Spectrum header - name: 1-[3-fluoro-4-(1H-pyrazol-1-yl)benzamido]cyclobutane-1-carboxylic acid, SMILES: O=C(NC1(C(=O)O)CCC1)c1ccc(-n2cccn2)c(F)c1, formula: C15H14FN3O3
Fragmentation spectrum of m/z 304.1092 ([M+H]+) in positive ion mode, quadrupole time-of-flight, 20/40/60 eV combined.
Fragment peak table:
107.0298: 4 (C7H4F+); 114.0350: 3; 116.0504: 4; 133.0458: 4; 134.0406: 15; 141.0457: 5; 142.0524: 3 (C9H6N2+); 161.0517: 18 (C9H6FN2+);
162.0594: 34 (C9H7FN2+); 189.0467: 100 (C10H6FN2O+); 191.0585: 3; 230.0734: 3 (C12H9FN3O+); 232.0887: 7 (C12H11FN3O+); 258.1041: 9 (C14H13FN3O+); 276.0780: 6 (C13H11FN3O3+); 304.1100: 28 (C15H15FN3O3+)
